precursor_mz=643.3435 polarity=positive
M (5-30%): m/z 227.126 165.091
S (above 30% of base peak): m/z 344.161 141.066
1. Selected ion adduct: [2M+H]+
2. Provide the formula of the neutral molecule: C16H23N3O4
3. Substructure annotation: amide, methoxy, urea, benzene ring, pyrrolidine
4. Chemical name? N1-[1-(2,4-dimethoxyphenyl)ethyl]pyrrolidine-1,3-dicarboxamide
5. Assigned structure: COc1ccc(C(C)NC(=O)N2CCC(C(N)=O)C2)c(OC)c1
6. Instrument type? Bruker timsTOF Pro 2
7. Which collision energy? 60 eV
8. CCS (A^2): 235.4
